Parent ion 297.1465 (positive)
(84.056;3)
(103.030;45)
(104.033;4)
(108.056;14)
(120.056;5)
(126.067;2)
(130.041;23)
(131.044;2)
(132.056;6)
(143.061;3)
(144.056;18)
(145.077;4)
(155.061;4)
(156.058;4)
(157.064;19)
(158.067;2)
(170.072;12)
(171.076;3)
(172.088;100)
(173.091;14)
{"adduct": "[M+H]+", "formula": "C15H16N6O", "fragments": "172.088 C10H10N3+, 130.041 C7H4N3+, 103.030 C6H3N2+", "smiles": "CC(=O)Nc1ccn(C2CCN(c3cccc(C#N)n3)C2)n1", "instrument": "Bruker timsTOF Pro 2", "collision_energy": "40 eV", "ccs": "163.4"}
